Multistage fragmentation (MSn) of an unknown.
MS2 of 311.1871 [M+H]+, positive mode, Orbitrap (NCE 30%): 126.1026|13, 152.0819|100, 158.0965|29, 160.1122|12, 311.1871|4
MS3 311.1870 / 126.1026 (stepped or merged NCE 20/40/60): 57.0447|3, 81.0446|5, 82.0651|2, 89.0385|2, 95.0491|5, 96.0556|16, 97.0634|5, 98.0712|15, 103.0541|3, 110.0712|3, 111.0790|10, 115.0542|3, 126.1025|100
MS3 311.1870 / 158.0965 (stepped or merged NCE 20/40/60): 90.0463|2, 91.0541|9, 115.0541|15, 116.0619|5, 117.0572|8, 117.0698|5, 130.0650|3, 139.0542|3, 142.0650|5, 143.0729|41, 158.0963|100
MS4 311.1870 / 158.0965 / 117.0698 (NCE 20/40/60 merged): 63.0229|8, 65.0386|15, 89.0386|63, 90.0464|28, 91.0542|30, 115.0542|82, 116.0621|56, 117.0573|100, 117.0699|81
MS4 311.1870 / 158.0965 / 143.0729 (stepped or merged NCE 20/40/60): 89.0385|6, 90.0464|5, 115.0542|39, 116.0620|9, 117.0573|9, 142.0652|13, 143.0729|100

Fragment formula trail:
C18H23N4O+, minus C12H11NO gives C6H12N3+
C18H23N4O+, minus C7H11N3O gives C11H12N+, minus C2H3N gives C9H9+
C18H23N4O+, minus C7H11N3O gives C11H12N+, minus CH3 gives C10H9N+
- Formula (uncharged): C18H22N4O
- What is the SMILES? CCc1cc(NC(=O)C(C)c2cn(C)c3ccccc23)n(C)n1
- Structure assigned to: N-(3-ethyl-1-methyl-1H-pyrazol-5-yl)-2-(1-methyl-1H-indol-3-yl)propanamide
